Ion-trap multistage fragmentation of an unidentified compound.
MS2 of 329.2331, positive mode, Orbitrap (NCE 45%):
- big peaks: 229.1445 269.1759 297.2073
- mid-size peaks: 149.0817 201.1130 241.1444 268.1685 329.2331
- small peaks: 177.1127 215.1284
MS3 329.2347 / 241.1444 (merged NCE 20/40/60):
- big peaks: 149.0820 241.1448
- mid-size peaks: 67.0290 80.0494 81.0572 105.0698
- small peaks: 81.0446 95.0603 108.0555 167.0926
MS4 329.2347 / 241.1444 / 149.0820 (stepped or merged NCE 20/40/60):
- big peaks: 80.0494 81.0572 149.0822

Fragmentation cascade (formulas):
C19H29N4O+, minus C5H12O gives C14H17N4+, minus C7H8 gives C7H9N4+
Q: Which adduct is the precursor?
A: [M+H]+
Q: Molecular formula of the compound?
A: C19H28N4O
Q: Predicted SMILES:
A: CCn1c(Cc2ccccc2C)nnc1N1CCCC(C)(OC)C1
